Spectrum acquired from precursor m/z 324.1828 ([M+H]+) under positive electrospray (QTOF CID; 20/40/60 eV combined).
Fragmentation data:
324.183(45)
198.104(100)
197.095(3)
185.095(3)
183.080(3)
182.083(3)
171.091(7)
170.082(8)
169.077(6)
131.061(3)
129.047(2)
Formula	C18H21N5O
Smiles	n1c(C)ccnc1-c1ccc(NCC(=O)N(CC)CCC#N)cc1
Name	N-(2-cyanoethyl)-N-ethyl-2-{[4-(4-methylpyrimidin-2-yl)phenyl]amino}acetamide
